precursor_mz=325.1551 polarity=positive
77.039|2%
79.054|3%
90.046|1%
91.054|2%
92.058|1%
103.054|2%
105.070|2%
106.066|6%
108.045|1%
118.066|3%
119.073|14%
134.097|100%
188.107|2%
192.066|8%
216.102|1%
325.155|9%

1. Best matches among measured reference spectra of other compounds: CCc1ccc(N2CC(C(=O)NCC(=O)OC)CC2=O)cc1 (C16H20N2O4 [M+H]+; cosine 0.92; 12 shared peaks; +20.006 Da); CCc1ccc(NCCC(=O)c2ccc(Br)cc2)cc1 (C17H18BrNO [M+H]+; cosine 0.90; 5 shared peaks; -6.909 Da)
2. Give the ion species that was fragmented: [M+H]+
3. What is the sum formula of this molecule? C19H20N2O3
4. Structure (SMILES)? CCc1ccc(N2CC(C(=O)Nc3ccc(O)cc3)CC2=O)cc1
5. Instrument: Bruker timsTOF Pro 2
6. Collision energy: 20/40/60 eV combined
7. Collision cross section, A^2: 184.9
